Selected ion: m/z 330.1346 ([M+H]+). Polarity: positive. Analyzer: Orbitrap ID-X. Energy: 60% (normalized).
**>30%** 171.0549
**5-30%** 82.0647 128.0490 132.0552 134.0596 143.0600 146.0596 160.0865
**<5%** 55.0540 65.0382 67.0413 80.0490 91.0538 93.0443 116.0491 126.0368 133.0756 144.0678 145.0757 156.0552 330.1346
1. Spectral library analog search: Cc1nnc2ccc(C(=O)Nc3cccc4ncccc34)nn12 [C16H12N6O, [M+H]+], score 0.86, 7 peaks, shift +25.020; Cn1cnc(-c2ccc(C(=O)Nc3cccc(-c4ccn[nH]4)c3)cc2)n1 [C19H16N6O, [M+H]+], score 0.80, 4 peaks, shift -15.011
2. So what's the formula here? C19H15N5O
3. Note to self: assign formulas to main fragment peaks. 171.0549 C10H7N2O+, 160.0865 C9H10N3+, 144.0678 C9H8N2+, 143.0600 C9H7N2+, 132.0552 C7H6N3+, 128.0490 C9H6N+
4. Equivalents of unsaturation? 15
5. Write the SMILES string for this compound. O=C(Nc1cccc2ncccc12)c1ccc2nc(C3CC3)cn2n1
